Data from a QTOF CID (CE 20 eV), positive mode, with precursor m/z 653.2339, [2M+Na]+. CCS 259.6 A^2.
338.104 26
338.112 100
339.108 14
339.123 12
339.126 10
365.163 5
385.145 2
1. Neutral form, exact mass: 315.1219
2. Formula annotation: C16H17N3O4
3. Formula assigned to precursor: C32H34N6NaO8+
